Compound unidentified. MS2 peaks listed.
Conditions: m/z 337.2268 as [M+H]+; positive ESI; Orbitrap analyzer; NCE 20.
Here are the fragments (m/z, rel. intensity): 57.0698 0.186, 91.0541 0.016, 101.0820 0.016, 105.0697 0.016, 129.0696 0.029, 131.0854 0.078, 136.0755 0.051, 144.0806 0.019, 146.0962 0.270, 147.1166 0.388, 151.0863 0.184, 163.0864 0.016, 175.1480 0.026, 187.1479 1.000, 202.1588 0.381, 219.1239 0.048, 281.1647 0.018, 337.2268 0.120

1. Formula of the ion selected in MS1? C22H29N2O+
2. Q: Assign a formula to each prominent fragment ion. 202.1588 C14H20N+, 187.1479 C14H19+, 147.1166 C11H15+, 146.0962 C10H12N+, 57.0698 C4H9+
3. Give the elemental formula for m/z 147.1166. C11H15+
4. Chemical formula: C22H28N2O
5. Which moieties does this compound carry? amide, benzene ring
6. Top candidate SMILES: CC(C=NNC(=O)Cc1ccccc1)Cc1ccc(C(C)(C)C)cc1
